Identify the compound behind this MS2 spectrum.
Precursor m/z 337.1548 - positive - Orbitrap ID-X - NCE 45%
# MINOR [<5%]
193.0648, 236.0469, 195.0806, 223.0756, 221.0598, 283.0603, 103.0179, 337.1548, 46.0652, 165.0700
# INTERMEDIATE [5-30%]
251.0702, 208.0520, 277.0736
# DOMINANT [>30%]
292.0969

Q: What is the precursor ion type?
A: [M+H]+
Q: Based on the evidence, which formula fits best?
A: C20H20N2O3
Q: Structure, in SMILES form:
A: COc1ccc2occ(C(=O)c3ccc(N=C(C)N(C)C)cc3)c2c1
